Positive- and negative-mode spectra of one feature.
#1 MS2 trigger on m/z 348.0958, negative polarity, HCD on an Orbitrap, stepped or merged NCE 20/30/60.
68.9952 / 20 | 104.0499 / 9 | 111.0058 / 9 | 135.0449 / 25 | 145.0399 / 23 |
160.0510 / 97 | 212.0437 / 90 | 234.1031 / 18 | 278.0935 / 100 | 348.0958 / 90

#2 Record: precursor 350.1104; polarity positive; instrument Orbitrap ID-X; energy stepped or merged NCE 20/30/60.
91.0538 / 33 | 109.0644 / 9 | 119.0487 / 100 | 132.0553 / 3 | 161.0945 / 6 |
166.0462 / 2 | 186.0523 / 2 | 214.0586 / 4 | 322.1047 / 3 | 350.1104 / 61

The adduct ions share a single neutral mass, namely 349.1031 from 348.0958 as [M-H]-, 349.1031 from 350.1104 as [M+H]+.
FORMULA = C17H14F3N3O2
FRAGMENTS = from the [M-H]- precursor, 278.0935 C16H12N3O2-, 212.0437 C9H5F3N3-, 160.0510 C8H6N3O-, 145.0399 C8H5N2O-, 68.9952 CF3-
SMILES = Cc1cccc(C(=O)N2N=C(c3ccncc3)CC2(O)C(F)(F)F)c1
